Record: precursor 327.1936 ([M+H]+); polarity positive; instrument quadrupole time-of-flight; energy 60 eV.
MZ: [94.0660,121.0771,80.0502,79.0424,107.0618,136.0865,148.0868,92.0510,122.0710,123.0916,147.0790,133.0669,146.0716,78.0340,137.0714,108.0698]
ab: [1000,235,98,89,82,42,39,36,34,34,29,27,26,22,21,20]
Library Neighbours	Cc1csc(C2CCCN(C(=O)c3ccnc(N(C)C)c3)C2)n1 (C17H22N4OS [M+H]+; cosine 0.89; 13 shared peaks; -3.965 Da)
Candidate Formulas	C14H31O6P (+1.5 ppm), C16H26F4O2 (-1.7 ppm), C19H25F3O (+1.8 ppm), C17H22N6O (+2.5 ppm), C14H26N6OS (-7.8 ppm); 33 CHNOPSFCl formulas within 10 ppm
Formula	C17H22N6O
Precursor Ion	C17H23N6O+
Smiles	n1ccc(C(=O)N2CCCC(c3ccnc(N)n3)C2)cc1N(C)C
